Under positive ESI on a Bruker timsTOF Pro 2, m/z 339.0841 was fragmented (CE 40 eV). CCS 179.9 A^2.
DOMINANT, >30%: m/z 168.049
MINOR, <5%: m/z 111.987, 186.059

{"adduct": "[M+H]+", "formula": "C15H18N2O3S2", "fragments": "168.049 C8H10NOS+, 111.987 C4H2NOS+", "groups": "amide, sulfone, benzene ring, thiazole", "smiles": "CC(C)(C)c1nc(C(=O)Nc2ccccc2S(C)(=O)=O)cs1"}
